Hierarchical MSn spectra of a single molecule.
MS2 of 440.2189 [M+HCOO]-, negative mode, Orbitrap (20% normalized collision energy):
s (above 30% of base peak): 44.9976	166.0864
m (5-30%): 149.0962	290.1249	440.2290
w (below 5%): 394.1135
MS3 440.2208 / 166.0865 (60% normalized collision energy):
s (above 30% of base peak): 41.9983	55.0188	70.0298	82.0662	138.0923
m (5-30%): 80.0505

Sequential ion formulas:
C24H30N3O5-, minus C15H18N2O3 gives C9H12NO2-
{"formula": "C23H29N3O3", "smiles": "O=C(NC1CCCC1)C1CC(=O)N(c2ccc3c(c2)CCN3C(=O)C2CCC2)C1"}
